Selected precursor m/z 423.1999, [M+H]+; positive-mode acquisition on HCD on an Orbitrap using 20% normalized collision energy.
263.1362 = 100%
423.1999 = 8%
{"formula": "C21H25F3N4O2", "fragments": "263.1362 C12H18F3N2O+", "rdbe": "10", "smiles": "Cc1nc2ccccc2c(=O)n1CC1CCN(C2CCN(CC(F)(F)F)C2=O)CC1"}
